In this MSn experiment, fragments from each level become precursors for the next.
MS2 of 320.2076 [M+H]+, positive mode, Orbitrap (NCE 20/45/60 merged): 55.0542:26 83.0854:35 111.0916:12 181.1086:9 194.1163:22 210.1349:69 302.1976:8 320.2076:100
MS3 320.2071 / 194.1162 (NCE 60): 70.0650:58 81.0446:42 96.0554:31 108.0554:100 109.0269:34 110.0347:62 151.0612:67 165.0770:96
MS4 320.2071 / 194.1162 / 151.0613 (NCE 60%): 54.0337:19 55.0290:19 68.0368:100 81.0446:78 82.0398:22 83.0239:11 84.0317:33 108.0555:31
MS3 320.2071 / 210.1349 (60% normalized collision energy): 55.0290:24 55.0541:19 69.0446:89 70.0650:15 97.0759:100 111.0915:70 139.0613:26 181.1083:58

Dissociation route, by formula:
C16H26N5O2+, minus C7H12NO gives C9H14N4O+, minus C3H7 gives C6H7N4O+
C16H26N5O2+, minus C7H10O gives C9H16N5O+
Provide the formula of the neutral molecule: C16H25N5O2. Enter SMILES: COc1nc(CNC(=O)C2CCCCC2)nc(N2CCCC2)n1.
